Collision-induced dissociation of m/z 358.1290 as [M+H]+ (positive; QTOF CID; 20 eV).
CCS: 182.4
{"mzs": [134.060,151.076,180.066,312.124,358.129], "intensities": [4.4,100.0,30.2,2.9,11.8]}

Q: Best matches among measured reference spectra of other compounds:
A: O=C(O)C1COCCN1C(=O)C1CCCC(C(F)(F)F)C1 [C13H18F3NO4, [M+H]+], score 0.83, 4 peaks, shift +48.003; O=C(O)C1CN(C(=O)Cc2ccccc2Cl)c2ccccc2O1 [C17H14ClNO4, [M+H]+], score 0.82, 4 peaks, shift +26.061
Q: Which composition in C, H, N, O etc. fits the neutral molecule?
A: C19H19NO6
Q: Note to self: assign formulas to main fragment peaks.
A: 180.066 C9H10NO3+; 151.076 C9H11O2+; 134.060 C8H8NO+
Q: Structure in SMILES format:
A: COc1ccc(CC(=O)N2CC(C(=O)O)Oc3ccccc32)cc1OC
